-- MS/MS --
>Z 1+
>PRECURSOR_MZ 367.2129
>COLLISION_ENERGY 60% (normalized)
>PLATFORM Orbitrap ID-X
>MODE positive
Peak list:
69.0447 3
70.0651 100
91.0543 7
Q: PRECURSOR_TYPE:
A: [M+H]+
Q: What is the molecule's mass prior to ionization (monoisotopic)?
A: 366.2056
Q: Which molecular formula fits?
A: C21H26N4O2
Q: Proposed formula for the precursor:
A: C21H27N4O2+
Q: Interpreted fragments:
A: 91.0543 C7H7+, 70.0651 C4H8N+, 69.0447 C3H5N2+
Q: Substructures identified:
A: amide, benzene ring, piperidine, pyrrolidine, imidazole
Q: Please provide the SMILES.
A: O=C(C1CCCN1C(=O)Cc1ccccc1)N1CCC(n2ccnc2)CC1
